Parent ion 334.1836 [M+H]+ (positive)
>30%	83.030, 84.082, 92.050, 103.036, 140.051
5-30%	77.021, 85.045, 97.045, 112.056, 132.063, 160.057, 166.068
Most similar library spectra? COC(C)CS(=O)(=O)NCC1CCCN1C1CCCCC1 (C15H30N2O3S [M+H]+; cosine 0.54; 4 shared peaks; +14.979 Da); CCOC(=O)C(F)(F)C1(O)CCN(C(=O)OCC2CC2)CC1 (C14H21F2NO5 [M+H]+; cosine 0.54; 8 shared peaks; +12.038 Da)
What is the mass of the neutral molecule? 333.1752
Possible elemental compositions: C16H28FNO3S (-3.2 ppm), C16H25F2NO4 (+3.5 ppm), C14H22F3N5O (-4.0 ppm), C9H22F3N7O3 (+8.1 ppm); 28 CHNOPSFCl formulas within 10 ppm
Which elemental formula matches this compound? C16H25F2NO4
Write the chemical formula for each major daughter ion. 103.036 C5H5F2+, 92.050 C6H6N+, 84.082 C5H10N+
Indicative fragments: 84.082 = tetrahydropyridinium (piperidine type)
Does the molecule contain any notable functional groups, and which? amide; alcohol; piperidine
Predicted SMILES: O=C(N1CCC(OCC2CCOC2)CC1)C(F)(F)C1(O)CCC1
Which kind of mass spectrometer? Bruker timsTOF Pro 2
Which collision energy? 60 eV
Collision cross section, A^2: 164.8
